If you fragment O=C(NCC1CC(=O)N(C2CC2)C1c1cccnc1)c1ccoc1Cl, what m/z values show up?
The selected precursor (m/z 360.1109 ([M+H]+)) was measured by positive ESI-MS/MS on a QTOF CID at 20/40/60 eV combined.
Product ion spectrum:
128.9745; 1.00 [C5H2ClO2+]
360.1118; 0.63 [C18H19ClN3O3+]
203.1188; 0.46 [C12H15N2O+]
118.0658; 0.31 [C8H8N+]
146.0609; 0.15 [C9H8NO+]
86.9641; 0.09
130.0658; 0.06 [C9H8N+]
72.9851; 0.04 [C3H2Cl+]
158.0608; 0.04 [C10H8NO+]
117.0582; 0.04 [C8H7N+]
303.0540; 0.03 [C15H12ClN2O3+]
91.0551; 0.03
